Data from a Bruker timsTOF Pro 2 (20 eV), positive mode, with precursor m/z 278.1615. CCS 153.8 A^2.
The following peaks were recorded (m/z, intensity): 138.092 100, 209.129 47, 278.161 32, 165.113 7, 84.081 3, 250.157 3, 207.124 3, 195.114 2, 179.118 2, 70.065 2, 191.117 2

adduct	[M+H]+
neutral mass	277.1539
precursor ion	C13H20N5O2+
fragments	209.129 C11H17N2O2+, 165.113 C8H13N4+, 138.092 C8H12NO+
formula	C13H19N5O2
groups	amide; pyrrolidine
smiles	CC(=O)N1CC(C(=O)N2CCCC2Cn2ccnn2)C1
name	1-{3-[(2S)-2-[(1H-1,2,3-triazol-1-yl)methyl]pyrrolidine-1-carbonyl]azetidin-1-yl}ethan-1-one
